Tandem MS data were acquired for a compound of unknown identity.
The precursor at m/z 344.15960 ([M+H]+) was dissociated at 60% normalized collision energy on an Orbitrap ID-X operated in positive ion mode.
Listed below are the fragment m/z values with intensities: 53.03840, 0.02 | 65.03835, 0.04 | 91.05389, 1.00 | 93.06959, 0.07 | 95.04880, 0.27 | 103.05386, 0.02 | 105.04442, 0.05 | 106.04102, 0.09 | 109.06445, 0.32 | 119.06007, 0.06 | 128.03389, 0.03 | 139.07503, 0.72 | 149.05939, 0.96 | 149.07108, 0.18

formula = C18H21N3O4
groups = amide; methoxy; benzene ring; piperazine
smiles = COc1cc(C(=O)N2CCN(C(=O)c3ncoc3C)CC2)ccc1C
